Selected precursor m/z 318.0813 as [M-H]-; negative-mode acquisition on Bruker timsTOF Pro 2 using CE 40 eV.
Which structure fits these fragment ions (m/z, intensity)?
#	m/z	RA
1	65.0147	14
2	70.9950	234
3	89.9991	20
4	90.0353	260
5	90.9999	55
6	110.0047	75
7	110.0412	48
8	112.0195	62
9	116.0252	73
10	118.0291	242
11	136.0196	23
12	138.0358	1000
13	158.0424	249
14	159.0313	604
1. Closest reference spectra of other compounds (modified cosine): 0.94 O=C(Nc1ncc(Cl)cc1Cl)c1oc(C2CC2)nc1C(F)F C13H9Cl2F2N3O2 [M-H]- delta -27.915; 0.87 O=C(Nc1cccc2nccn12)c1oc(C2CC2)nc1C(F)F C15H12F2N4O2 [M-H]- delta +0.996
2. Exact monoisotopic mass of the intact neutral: 319.0881
3. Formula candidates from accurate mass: C14H11F2N5O2 (+1.6 ppm), C8H21N3O6S2 (+4.4 ppm), C10H19F2NO6S (-4.8 ppm), C17H18FNS2 (+6.6 ppm); 59 CHNOPSFCl formulas within 10 ppm
4. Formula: C14H11F2N5O2
5. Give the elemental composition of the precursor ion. C14H10F2N5O2-
6. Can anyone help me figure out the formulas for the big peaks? 159.0313 C7H3N4O-; 138.0358 C7H5FNO-; 90.0353 C6H4N-
7. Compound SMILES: O=C(Nc1ccn2nccc2n1)c1oc(C2CC2)nc1C(F)F
